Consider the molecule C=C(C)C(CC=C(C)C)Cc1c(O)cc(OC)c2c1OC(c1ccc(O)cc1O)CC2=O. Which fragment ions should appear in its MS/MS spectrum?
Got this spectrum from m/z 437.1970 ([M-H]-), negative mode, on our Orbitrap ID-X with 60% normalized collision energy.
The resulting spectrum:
strong (>30%): 161.0242 137.0242 133.0293
medium (5-30%): 135.0449 151.0399 138.0320 139.0398 191.0711
